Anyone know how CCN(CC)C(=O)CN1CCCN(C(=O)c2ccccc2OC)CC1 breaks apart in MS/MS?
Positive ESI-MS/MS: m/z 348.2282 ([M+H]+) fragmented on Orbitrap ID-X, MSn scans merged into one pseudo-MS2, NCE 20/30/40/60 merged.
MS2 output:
strong (>30%): 77.039 [C6H5+] 92.026 [C6H4O+] 95.049 [C6H7O+] 135.044 [C8H7O2+] 192.102 [C11H14NO2+] 204.102 [C12H14NO2+]
medium (5-30%): 63.023 [C5H3+] 160.076 [C10H10NO+]
